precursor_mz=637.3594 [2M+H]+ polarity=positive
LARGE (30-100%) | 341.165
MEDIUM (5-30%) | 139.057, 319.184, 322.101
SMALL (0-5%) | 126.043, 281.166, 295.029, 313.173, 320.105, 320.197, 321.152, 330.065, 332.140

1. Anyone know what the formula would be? C15H24F2N2O3
2. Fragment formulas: 281.166 C15H22FN2O2+
3. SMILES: O=C(N)CC1CCCN(C(=O)C(F)(F)C2(O)CCCC2)CC1
4. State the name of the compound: 2-{1-[2,2-difluoro-2-(1-hydroxycyclopentyl)acetyl]azepan-4-yl}acetamide
5. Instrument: Bruker timsTOF Pro 2
6. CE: 20/40/60 eV combined
7. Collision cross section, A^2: 229.8
